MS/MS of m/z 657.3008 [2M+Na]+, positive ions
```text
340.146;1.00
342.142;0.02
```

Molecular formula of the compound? C17H23N3OS. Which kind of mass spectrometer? Bruker timsTOF Pro 2. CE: 40 eV. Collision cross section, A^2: 245.9.
